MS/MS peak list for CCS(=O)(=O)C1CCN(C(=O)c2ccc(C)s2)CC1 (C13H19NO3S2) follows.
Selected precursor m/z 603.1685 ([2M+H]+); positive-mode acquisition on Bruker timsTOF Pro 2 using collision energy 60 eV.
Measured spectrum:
95.013 101
125.006 999 C6H5OS+
161.083 112
